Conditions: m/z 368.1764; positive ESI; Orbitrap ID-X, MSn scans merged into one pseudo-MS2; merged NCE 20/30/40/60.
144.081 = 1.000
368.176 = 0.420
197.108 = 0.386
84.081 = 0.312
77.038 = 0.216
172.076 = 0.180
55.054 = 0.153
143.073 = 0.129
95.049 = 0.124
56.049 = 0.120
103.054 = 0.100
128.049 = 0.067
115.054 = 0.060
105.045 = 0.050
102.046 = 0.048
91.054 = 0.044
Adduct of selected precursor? [M+H]+. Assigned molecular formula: C21H22FN3O2. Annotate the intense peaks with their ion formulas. 197.108 C10H14FN2O+; 172.076 C11H10NO+; 144.081 C10H10N+; 84.081 C5H10N+; 77.038 C6H5+. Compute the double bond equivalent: 12. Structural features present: amide, benzene ring, pyridine, indole, pyrrolidine, aryl fluoride. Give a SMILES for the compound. Cn1cc(CC(=O)N2CCC(COc3ccc(F)cn3)C2)c2ccccc21.
